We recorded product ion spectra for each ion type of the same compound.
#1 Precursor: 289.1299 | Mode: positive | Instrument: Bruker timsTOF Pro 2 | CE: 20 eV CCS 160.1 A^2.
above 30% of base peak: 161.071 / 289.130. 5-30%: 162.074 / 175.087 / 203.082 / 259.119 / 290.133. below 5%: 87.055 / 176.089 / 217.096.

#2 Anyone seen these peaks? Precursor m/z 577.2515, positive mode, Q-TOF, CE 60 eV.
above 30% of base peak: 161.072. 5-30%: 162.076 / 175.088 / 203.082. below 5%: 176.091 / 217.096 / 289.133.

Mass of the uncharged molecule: 288.1226 from 289.1299 as [M+H]+, 288.1221 from 577.2515 as [2M+H]+.
Empirical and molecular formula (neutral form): C14H16N4O3. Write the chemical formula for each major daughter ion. from the [2M+H]+ precursor, 203.082 C11H11N2O2+, 175.088 C10H11N2O+, 161.072 C9H9N2O+. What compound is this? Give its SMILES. COCc1noc(CCc2c(C)[nH]c(=O)c(C#N)c2C)n1. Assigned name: 5-{2-[3-(methoxymethyl)-1,2,4-oxadiazol-5-yl]ethyl}-4,6-dimethyl-2-oxo-1,2-dihydropyridine-3-carbonitrile.
